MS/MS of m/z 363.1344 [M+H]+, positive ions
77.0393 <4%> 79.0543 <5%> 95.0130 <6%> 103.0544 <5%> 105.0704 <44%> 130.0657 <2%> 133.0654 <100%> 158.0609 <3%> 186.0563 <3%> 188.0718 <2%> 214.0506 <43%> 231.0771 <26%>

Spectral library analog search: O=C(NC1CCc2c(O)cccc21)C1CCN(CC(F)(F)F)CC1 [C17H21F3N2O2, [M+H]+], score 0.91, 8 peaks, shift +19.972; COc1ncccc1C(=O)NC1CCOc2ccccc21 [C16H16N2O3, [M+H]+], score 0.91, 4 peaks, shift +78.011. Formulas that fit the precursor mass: C10H23FN4O7S (-0.1 ppm), C21H18N2O4 (+1.3 ppm), C14H15F5N6 (-2.0 ppm), C14H28Cl2O6 (+2.3 ppm), C17H22F3O3P (+3.5 ppm); 109 CHNOPSFCl formulas within 10 ppm. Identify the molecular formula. C21H18N2O4. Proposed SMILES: O=C(NC1CCOc2ccccc21)c1cccc(NC(=O)c2ccco2)c1. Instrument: Bruker timsTOF Pro 2. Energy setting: stepped 20/40/60 eV. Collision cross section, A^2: 203.1.
